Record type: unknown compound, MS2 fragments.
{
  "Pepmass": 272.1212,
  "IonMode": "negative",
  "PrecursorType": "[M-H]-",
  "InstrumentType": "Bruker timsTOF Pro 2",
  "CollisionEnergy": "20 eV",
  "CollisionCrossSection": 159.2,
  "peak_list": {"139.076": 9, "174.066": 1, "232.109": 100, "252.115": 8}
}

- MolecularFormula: C12H17F2N3O2
- Key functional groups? amide; pyrazole
- Structure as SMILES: Cc1[nH]nc(C(F)F)c1NC(=O)C1OC(C)CC1C
